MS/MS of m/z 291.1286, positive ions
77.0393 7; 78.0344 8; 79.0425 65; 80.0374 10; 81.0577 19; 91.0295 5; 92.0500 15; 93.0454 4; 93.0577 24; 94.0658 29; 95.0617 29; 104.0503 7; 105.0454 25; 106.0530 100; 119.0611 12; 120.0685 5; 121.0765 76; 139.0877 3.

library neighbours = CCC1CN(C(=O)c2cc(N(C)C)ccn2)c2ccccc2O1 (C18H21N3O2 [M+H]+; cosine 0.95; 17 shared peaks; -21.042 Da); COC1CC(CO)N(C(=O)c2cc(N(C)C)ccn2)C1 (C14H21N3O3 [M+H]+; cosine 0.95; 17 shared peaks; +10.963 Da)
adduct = [M+H]+
neutral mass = 290.1201
formula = C14H18N4OS
fragments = 121.0765 C7H9N2+, 119.0611 C7H7N2+, 106.0530 C6H6N2+, 105.0454 C6H5N2+, 104.0503 C7H6N+, 92.0500 C6H6N+, 79.0425 C5H5N+, 78.0344 C5H4N+
rdbe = 8
smiles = CCN(C(=O)c1cc(N(C)C)ccn1)c1nc(C)cs1
instrument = Bruker timsTOF Pro 2
collision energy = 60 eV
